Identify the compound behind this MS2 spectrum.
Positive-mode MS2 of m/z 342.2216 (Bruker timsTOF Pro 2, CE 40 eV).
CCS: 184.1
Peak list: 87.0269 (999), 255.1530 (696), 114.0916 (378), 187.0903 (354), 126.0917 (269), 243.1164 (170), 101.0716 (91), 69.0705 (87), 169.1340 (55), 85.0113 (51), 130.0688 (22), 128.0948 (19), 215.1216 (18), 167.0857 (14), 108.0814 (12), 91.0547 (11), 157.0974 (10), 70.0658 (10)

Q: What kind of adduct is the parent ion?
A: [M+H]+
Q: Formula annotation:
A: C17H31N3O2S
Q: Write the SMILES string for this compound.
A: CN(C(=O)N(CCN1CCOCC1)C1CCSC1)C1CCCC1
Q: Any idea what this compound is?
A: 3-cyclopentyl-3-methyl-1-[2-(morpholin-4-yl)ethyl]-1-(thiolan-3-yl)urea
